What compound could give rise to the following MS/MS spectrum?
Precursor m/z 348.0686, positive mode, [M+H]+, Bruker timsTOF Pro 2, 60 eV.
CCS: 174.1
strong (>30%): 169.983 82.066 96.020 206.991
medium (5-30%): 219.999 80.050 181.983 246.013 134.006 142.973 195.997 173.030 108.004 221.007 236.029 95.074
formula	C15H14ClN5OS
smiles	O=C(c1c[nH]nn1)N1CCC(c2nc3cc(Cl)ccc3s2)CC1
name	5-chloro-2-[1-(1H-1,2,3-triazole-4-carbonyl)piperidin-4-yl]-1,3-benzothiazole
